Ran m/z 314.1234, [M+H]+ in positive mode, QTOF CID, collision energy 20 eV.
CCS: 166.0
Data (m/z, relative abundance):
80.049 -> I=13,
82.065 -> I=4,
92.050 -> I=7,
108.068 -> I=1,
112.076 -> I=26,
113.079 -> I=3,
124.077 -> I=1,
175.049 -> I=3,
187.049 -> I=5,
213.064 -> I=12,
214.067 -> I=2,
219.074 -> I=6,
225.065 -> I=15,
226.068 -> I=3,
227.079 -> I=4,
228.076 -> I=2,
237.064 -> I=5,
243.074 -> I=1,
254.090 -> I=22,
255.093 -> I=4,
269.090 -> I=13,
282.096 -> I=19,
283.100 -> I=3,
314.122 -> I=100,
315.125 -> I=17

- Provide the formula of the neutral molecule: C13H14F3N5O
- Elucidated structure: COC1CN(c2cccc(C(F)(F)F)n2)CC1c1c[nH]nn1
